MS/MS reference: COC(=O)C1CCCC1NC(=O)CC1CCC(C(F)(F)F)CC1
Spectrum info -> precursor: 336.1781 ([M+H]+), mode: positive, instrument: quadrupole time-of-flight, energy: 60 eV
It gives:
65.039 | 7 <C5H5+>; 67.055 | 24 <C5H7+>; 69.070 | 12 <C5H9+>; 79.055 | 10 <C6H7+>; 81.070 | 7 <C6H9+>; 84.081 | 16 <C5H10N+>; 95.049 | 100 <C6H7O+>; 97.045 | 18 <C6H6F+>; 103.036 | 14 <C5H5F2+>; 105.070 | 12 <C8H9+>; 109.045 | 7 <C7H6F+>; 112.076 | 50 <C6H10NO+>; 123.043 | 7 <C7H7O2+>; 123.061 | 13 <C8H8F+>; 125.077 | 38; 145.083 | 13 <C8H11F2+>
